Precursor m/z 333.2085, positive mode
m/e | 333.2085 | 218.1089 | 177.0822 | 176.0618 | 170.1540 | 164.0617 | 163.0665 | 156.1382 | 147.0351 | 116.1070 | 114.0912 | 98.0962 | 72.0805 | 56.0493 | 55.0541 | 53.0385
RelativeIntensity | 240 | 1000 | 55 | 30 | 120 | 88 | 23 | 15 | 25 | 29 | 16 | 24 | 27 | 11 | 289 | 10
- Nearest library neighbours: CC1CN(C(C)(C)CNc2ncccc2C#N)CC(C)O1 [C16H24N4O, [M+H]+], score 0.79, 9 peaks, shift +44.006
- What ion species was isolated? [M+H]+
- Candidate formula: C18H25FN4O
- For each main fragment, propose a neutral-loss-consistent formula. 218.1089 C12H13FN3+, 170.1540 C10H20NO+, 164.0617 C8H7FN3+, 55.0541 C4H7+
- Can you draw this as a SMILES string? CC1CN(C(C)(C)CNc2ncnc3ccc(F)cc23)CC(C)O1
- Which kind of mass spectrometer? Orbitrap ID-X, MSn scans merged into one pseudo-MS2
- CE: merged NCE 20/30/40/60
